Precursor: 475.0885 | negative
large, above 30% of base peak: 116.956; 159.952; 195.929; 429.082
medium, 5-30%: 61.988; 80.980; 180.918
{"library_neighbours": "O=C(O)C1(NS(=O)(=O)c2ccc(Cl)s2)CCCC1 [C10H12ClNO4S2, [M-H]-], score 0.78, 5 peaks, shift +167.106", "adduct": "[M+HCOO]-", "formula": "C17H23ClN4O3S2", "fragments": "429.082 C17H22ClN4O3S2-; 80.980 C4HS-", "smiles": "Cc1cc(NC(=O)C2CCN(S(=O)(=O)c3ccc(Cl)s3)CC2)n(C(C)C)n1", "instrument": "Orbitrap ID-X", "collision_energy": "stepped or merged NCE 15/20/60"}
